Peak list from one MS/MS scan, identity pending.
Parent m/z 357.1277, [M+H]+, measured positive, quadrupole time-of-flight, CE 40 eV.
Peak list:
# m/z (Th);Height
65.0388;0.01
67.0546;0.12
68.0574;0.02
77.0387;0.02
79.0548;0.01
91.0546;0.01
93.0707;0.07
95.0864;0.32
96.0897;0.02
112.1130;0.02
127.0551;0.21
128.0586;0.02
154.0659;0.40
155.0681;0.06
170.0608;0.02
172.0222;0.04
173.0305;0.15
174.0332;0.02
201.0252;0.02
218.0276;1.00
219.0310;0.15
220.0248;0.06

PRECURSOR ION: C19H21N2O3S+
FRAGMENTS: 218.0276 C11H8NO2S+; 154.0659 C11H8N+; 95.0864 C7H11+
FORMULA: C19H20N2O3S
GROUPS: amide, aniline nitrogen, sulfonamide, benzene ring
SMILES: O=C(CN1c2cccc3cccc(c23)S1(=O)=O)NC(C1CC1)C1CC1
